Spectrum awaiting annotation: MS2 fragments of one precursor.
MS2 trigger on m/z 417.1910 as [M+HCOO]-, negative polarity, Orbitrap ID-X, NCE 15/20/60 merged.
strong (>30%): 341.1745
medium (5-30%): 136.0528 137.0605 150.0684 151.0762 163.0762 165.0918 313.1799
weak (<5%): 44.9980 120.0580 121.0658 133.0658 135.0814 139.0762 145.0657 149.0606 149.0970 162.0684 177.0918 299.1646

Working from [M+HCOO]-: M = 417.1910 - 44.9982 = 372.1928 Da.
Exam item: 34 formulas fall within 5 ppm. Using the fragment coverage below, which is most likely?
C17H29ClN4O3 -0.1 ppm, 100%
C16H29N4O4P +0.4 ppm, 100%
C23H29FOS +1.3 ppm, 100%
C20H30F2O2S -1.8 ppm, 100%
C22H28O5 -2.4 ppm, 100%
Candidate C22H28O5 preferred (-2.4 ppm, RDBE 9); candidates such as C17H29ClN4O3 achieve the same coverage only with more heteroatom kinds.
Proposed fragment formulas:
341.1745 C21H25O4-, loss of C2H4O3
313.1799 C20H25O3-, loss of C3H4O4
165.0918 C10H13O2-, loss of C13H16O5
163.0762 C10H11O2-, loss of C13H18O5
151.0762 C9H11O2-, loss of C14H18O5
150.0684 C9H10O2-, loss of C14H19O5
137.0605 C8H9O2-, loss of C15H20O5
Fragment-to-structure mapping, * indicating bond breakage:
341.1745 *C(=O)C1(O)C(C)CC2C3CCC4=CC(=O)C=CC4(C)C3C(=O)CC21C
313.1799 *C1(O)C(C)CC2C3CCC4=CC(=O)C=CC4(C)C3C(=O)CC21C
Which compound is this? meprednisone, C22H28O5, SMILES CC1CC2C3CCC4=CC(=O)C=CC4(C)C3C(=O)CC2(C)C1(O)C(=O)CO.
